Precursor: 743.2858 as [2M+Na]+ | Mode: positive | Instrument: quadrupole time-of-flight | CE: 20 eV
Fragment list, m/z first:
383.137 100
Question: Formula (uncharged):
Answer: C22H20N2O3
Question: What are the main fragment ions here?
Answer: 383.137 C22H20N2NaO3+
